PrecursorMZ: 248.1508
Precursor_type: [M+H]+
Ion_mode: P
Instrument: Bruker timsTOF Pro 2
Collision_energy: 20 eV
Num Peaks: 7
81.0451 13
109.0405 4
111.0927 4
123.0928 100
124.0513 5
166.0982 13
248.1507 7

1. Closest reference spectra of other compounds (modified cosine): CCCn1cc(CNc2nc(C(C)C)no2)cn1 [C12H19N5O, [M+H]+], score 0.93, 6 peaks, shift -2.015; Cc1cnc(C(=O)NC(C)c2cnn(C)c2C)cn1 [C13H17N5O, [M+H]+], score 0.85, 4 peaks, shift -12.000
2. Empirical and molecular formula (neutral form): C12H17N5O
3. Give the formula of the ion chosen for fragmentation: C12H18N5O+
4. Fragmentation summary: 124.0513 C5H6N3O+; 123.0928 C7H11N2+; 111.0927 C6H11N2+; 109.0405 C5H5N2O+; 81.0451 C4H5N2+
5. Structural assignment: CCCn1cc(CNc2nc(C3CC3)no2)cn1
